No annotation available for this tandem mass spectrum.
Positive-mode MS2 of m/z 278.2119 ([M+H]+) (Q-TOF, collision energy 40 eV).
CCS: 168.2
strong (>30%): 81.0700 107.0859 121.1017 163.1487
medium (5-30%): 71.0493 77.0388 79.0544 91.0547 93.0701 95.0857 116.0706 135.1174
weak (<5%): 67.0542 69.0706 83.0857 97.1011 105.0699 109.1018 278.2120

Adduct [M+H]+ -> M = 278.2119 - 1.0073 = 277.2046 Da
5 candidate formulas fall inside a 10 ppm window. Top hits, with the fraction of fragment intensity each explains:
C10H27N7S -0.9 ppm, 21%
C17H27NO2 +1.6 ppm, 97%
C10H24FN7O +7.2 ppm, 55%
Selected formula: C17H27NO2 (error +1.6 ppm, RDBE 5).
Consistent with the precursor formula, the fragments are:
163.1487 C12H19+, loss of C5H9NO2
135.1174 C10H15+, loss of C7H13NO2
121.1017 C9H13+, loss of C8H15NO2
107.0859 C8H11+, loss of C9H17NO2
93.0701 C7H9+, loss of C10H19NO2
81.0700 C6H9+, loss of C11H19NO2
71.0493 C4H7O+, loss of C13H21NO
Identified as N-[1-(adamantan-1-yl)ethyl]oxolane-2-carboxamide (C17H27NO2); SMILES: CC(NC(=O)C1CCCO1)C12CC3CC(CC(C3)C1)C2
